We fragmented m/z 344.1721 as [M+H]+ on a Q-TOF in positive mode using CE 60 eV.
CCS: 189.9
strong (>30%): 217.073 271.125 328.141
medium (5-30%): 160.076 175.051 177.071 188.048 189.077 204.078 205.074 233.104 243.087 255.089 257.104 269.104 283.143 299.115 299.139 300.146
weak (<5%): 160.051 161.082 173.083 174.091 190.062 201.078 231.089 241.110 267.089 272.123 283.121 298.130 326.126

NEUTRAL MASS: 343.1644
PRECURSOR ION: C17H22N5O3+
FRAGMENTS: 328.141 C16H18N5O3+, 269.104 C14H13N4O2+, 217.073 C10H9N4O2+
FORMULA: C17H21N5O3
RDBE: 10
GROUPS: lactam; methoxy; aniline nitrogen; benzene ring; pyrrolidine; pyrimidine
NAME: 7-(4-amino-6,7-dimethoxyquinazolin-2-yl)-2,7-diazaspiro[4.4]nonan-3-one
SMILES: COc1cc2nc(N3CCC4(CNC(=O)C4)C3)nc(N)c2cc1OC
